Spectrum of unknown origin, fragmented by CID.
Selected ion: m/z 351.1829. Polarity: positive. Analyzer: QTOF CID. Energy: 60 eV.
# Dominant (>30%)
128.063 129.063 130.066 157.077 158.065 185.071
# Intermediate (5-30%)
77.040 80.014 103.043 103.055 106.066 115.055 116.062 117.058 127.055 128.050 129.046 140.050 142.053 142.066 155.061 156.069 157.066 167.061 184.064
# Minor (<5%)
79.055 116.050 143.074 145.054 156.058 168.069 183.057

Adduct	[M+H]+
Formula	C20H22N4O2
Groups	amide; nitrile; benzene ring
Name	N-[(4-cyanocyclohexyl)methyl]-2-(6-oxo-3-phenyl-1,6-dihydropyridazin-1-yl)acetamide
Smiles	N#CC1CCC(CNC(=O)Cn2nc(-c3ccccc3)ccc2=O)CC1
